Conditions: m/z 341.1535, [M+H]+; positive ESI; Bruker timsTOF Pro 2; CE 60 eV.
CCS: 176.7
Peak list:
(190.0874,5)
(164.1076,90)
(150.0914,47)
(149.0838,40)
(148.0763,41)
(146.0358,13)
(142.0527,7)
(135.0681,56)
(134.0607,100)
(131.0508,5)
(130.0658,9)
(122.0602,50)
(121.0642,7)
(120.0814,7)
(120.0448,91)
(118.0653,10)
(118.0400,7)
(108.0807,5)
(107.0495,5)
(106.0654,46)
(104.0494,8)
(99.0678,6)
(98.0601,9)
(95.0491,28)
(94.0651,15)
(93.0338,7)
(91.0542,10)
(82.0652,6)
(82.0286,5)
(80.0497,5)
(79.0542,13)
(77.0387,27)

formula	C16H24N2O4S
groups	amide, aniline nitrogen, benzene ring, piperazine
smiles	C1CN(c2ccccc2OCC)CCN1C(=O)C(C)S(C)(=O)=O
